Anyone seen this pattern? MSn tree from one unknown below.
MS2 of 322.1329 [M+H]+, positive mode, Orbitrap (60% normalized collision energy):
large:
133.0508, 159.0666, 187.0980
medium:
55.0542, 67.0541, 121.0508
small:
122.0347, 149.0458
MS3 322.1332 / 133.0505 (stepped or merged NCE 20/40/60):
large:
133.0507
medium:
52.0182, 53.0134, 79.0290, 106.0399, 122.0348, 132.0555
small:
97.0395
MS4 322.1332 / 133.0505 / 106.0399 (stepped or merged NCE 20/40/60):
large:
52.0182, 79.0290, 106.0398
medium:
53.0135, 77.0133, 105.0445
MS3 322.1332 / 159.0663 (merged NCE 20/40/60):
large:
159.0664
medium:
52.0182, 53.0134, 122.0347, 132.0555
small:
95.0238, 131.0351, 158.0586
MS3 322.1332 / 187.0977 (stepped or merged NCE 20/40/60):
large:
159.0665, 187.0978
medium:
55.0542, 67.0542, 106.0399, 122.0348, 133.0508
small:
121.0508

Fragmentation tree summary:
C14H20N5O2S+, minus C8H15NO2S gives C6H5N4+, minus CHN gives C5H4N3+
C14H20N5O2S+, minus C6H13NO2S gives C8H7N4+
C14H20N5O2S+, minus C4H9NO2S gives C10H11N4+
formula: C14H19N5O2S
smiles: N#Cc1ccnc(N2CCCC(N(C)S(=O)(=O)C3CC3)C2)n1
